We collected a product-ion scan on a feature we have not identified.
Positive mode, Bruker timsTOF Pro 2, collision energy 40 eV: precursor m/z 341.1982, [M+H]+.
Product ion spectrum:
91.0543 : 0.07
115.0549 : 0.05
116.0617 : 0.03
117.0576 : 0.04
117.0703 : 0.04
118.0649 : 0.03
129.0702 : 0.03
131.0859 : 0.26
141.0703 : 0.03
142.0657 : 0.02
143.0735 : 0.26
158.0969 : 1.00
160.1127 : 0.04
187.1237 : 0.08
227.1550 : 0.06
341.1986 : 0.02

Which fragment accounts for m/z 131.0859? C10H11+. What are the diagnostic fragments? 91.0543 = benzyl/tropylium. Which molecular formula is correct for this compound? C19H24N4O2. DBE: 10. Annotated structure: N#CC(C)(C)c1ccccc1CN1CC(O)C(Oc2cnn(C)c2)C1.
